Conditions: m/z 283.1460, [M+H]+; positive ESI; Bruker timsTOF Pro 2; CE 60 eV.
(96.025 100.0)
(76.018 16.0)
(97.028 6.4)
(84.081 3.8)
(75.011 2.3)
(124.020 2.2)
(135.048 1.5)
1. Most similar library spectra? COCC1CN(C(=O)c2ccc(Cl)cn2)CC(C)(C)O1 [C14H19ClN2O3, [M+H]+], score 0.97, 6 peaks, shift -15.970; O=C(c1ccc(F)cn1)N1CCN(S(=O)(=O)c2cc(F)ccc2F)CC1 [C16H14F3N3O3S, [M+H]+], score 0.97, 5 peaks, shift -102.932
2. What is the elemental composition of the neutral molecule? C14H19FN2O3
3. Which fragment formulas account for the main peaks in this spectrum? 96.025 C5H3FN+; 84.081 C5H10N+; 76.018 C5H2N+
4. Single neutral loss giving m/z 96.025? C9H17NO3
5. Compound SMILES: COCC1CN(C(=O)c2ccc(F)cn2)CC(C)(C)O1
